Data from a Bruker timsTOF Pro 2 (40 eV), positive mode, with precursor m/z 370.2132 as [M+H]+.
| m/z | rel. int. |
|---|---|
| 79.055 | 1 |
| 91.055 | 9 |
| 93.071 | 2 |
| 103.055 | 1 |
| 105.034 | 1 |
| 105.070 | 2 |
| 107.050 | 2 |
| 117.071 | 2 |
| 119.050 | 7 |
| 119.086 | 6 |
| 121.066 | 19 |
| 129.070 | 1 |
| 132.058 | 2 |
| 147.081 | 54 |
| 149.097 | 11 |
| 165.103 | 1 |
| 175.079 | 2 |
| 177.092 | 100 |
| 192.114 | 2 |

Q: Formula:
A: C21H27N3O3
Q: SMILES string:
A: COc1cc2c(cc1CNCc1ccnc(N3CCOCC3)c1)OC(C)C2
